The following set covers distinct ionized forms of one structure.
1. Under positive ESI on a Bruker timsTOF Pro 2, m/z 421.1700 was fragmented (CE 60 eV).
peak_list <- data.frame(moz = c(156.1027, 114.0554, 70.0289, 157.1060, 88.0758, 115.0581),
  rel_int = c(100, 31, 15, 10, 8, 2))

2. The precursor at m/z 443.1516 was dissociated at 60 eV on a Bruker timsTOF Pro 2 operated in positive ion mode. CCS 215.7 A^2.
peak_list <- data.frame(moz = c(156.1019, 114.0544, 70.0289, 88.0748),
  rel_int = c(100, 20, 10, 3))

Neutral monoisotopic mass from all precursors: 420.1627 from 421.1700 as [M+H]+; 420.1624 from 443.1516 as [M+Na]+.
FORMULA	C23H24N4O2S
FRAGMENTS	from the [M+Na]+ precursor, 156.1019 C8H14NO2+, 114.0544 C5H8NO2+, 70.0289 C3H4NO+
SMILES	O=C(CCCSc1nnc(-c2ccccc2)c(-c2ccccc2)n1)N1CCOCC1
